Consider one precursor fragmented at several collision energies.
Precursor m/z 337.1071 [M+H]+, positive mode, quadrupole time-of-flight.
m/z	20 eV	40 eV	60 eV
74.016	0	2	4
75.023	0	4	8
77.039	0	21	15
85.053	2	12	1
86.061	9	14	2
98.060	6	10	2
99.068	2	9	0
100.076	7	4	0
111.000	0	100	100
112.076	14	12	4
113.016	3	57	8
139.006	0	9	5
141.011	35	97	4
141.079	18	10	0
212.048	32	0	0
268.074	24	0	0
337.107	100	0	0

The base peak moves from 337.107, C15H18ClN4O3+, at the lowest energy to 111.000, C6H4Cl+, at the highest.
FRAGMENTS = 268.074 C13H15ClNO3+, 212.048 C10H11ClNO2+, 141.079 C5H9N4O+, 141.011 C7H6ClO+, 113.016 C6H6Cl+, 112.076 C6H10NO+, 111.000 C6H4Cl+, 86.061 C4H8NO+
FORMULA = C15H17ClN4O3
SMILES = O=C(COc1ccc(Cl)cc1)N1CCOC(Cn2ccnn2)C1
